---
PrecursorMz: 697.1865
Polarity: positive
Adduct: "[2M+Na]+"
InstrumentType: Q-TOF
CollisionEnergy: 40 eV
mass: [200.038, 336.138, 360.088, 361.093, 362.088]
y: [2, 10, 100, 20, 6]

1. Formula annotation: C16H19NO5S
2. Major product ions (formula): 360.088 C16H19NNaO5S+
3. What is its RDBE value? 8
4. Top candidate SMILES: COc1ccc(OC)c(C2CCCN2S(=O)(=O)c2ccco2)c1
5. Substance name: 2-(2,5-dimethoxyphenyl)-1-(furan-2-sulfonyl)pyrrolidine
